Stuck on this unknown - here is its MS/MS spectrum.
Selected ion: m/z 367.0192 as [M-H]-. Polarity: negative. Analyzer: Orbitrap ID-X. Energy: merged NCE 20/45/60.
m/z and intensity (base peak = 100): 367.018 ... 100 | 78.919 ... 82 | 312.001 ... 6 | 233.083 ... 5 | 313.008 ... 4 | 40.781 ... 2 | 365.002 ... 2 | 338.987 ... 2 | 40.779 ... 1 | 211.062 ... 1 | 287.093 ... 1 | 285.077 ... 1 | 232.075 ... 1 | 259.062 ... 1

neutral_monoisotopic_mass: 368.0273
Which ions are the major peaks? 313.008 C14H10BrN4-; 233.083 C14H9N4-; 78.919 Br-
m/z 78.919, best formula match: Br-
Interpret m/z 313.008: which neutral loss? C3H2O
Elemental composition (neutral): C17H13BrN4O
Which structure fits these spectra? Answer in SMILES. C=CC(=O)Nc1ccc2ncnc(Nc3cccc(Br)c3)c2c1
Found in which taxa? Homo sapiens
